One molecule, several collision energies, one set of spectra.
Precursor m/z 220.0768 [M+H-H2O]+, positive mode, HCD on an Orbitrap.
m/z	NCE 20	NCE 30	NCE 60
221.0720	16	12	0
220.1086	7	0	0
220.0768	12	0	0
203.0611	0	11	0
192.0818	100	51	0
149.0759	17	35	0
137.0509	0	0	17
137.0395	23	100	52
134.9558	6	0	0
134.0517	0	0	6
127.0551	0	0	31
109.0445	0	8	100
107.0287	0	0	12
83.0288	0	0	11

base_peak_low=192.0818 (C11H11FNO+); base_peak_high=109.0445 (C7H6F+)
Main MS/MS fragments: 192.0818 C11H11FNO+, 137.0395 C8H6FO+, 109.0445 C7H6F+, 107.0287 C7H4F+. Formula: C12H12FNO3. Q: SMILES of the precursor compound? C1CC1(NC(=O)c1cc(C)cc(F)c1)C(=O)O.
